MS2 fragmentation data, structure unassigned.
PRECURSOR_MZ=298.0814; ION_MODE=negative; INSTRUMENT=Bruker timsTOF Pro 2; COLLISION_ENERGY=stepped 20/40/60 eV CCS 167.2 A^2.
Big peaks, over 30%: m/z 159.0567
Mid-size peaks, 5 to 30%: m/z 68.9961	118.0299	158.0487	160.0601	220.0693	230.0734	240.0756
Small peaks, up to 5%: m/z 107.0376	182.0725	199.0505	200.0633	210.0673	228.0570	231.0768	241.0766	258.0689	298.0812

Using [M-H]-, the arithmetic 298.0814 + 1.0073 gives 299.0887 Da for M.
Mass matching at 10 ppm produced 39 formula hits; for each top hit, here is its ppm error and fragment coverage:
C14H16F2NO2P 0.0 ppm, 92%
C13H12F3N3O2 +1.7 ppm, 96%
C11H17F3NO3P -3.8 ppm, 96%
C13H15F2N3OS -5.7 ppm, 94%
C8H15F2N5O3S +7.7 ppm, 94%
Fragment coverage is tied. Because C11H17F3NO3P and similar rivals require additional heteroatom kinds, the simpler C13H12F3N3O2 is chosen (+1.7 ppm; RDBE 8).
Fragment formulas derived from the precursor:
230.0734 C12H9FN3O-, loss of CH2F2O
159.0567 C9H7N2O-, loss of C4H4F3NO
158.0487 C9H6N2O-, loss of C4H5F3NO
118.0299 C7H4NO-, loss of C6H7F3N2O
68.9961 CF3-, loss of C12H11N3O2
Spectrum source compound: O=C(COc1ccc(-n2cccn2)cc1)NCC(F)(F)F, C13H12F3N3O2.
